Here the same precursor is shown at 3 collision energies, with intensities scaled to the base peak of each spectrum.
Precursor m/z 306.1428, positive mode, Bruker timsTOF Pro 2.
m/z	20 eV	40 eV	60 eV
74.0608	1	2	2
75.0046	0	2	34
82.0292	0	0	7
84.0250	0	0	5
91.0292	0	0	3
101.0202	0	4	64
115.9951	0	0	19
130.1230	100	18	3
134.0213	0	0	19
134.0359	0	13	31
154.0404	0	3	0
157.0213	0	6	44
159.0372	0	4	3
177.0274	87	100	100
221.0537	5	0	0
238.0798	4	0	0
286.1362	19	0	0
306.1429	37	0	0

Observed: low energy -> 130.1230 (C7H16NO+) base peak; high energy -> 177.0274 (C6H4F3N2O+) base peak.
{"adduct": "[M+H]+", "fragments": "286.1362 C13H18F2N3O2+; 177.0274 C6H4F3N2O+; 157.0213 C6H3F2N2O+; 134.0213 C5H3F3N+; 130.1230 C7H16NO+", "formula": "C13H18F3N3O2", "smiles": "CCCC1CN(C(=O)c2c(C(F)(F)F)n[nH]c2C)CCO1"}
